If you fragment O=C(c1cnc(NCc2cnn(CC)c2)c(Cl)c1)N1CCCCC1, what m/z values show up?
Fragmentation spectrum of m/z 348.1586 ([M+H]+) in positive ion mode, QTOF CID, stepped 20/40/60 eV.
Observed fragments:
DOMINANT [over 30%]:
109.0769 [C6H9N2+]; 252.0906 [C12H15ClN3O+]; 97.0768 [C5H9N2+]; 81.0451 [C4H5N2+]; 348.1586 [C17H23ClN5O+]
INTERMEDIATE [5 to 30%]:
263.0697 [C12H12ClN4O+]; 169.0170 [C7H6ClN2O+]; 84.0810 [C5H10N+]; 155.0016 [C6H4ClN2O+]
MINOR [up to 5%]:
69.0449 [C3H5N2+]; 167.0013 [C7H4ClN2O+]; 111.9953 [C5H3ClN+]; 112.0766 [C6H10NO+]
Ion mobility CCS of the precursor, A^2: 193.7
